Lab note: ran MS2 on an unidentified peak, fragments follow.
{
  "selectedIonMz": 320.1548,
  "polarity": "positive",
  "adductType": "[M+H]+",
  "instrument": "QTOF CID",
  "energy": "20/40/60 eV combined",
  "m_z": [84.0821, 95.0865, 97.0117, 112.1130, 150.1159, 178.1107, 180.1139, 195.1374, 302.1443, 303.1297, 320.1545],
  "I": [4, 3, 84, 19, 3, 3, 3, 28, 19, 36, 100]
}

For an [M+H]+ ion, the uncharged species has mass 320.1548 - 1.0073 = 319.1475 Da.
The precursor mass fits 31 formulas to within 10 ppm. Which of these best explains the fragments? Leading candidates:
C12H22FN5O2S -0.9 ppm, 100%
C13H26N3O2PS -2.5 ppm, 100%
C15H21N5OS +2.6 ppm, 100%
C14H26ClN3OS -3.1 ppm, 100%
C14H25NO5S +6.8 ppm, 99%
Tied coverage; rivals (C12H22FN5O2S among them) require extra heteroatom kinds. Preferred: C15H21N5OS, +2.6 ppm, RDBE 8.
Assign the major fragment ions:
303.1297 C15H19N4OS+, loss of ammonia (H3N)
302.1443 C15H20N5S+, loss of water (H2O)
112.1130 C7H14N+, loss of C8H8N4OS
97.0117 C5H5S+, loss of C10H17N5O
84.0821 C5H10N+, loss of C10H12N4OS; tetrahydropyridinium (piperidine type)
Fragment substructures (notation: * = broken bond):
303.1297 *C(C)C1CCCCN1C(=O)c1cn(Cc2cccs2)nn1
97.0117 *Cc1cccs1
This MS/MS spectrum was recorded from CC(N)C1CCCCN1C(=O)c1cn(Cc2cccs2)nn1, which has the formula C15H21N5OS.
